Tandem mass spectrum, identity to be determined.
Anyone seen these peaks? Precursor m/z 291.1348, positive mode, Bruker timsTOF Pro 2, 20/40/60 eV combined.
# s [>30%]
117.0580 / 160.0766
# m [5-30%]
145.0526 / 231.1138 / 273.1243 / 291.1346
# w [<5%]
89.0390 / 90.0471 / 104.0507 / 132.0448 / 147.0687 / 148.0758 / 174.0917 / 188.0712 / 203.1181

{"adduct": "[M+H]+", "fragments": "273.1243 C15H17N2O3+, 231.1138 C13H15N2O2+, 188.0712 C11H10NO2+, 160.0766 C10H10NO+, 145.0526 C9H7NO+, 132.0448 C8H6NO+, 117.0580 C8H7N+", "neutral_losses": "H2O (water) to 273.1243, C2H4O2 (acetic acid) to 231.1138", "formula": "C15H18N2O4", "rdbe": "8", "smiles": "COc1ccc2c(ccn2CC(=O)NC(C)CC(=O)O)c1"}
